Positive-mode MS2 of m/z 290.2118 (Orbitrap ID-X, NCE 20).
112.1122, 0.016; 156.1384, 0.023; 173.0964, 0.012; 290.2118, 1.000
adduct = [M+H]+
neutral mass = 289.2042
formula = C18H27NO2
groups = alcohol, tertiary amine, benzene ring, piperidine
smiles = CC1CCCN(CC(O)COc2ccc3c(c2)CCC3)C1
